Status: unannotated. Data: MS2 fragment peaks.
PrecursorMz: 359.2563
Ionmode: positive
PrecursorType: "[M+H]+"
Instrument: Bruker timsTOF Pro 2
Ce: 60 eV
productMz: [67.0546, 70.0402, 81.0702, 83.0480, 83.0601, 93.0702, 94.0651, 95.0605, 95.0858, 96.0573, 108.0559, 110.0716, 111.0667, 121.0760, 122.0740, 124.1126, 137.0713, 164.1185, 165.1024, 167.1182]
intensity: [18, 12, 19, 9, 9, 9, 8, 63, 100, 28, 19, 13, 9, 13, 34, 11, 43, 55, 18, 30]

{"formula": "C19H30N6O", "smiles": "Cn1nccc1C1OCCCC1CNC(c1nnc[nH]1)C1CCCCC1"}
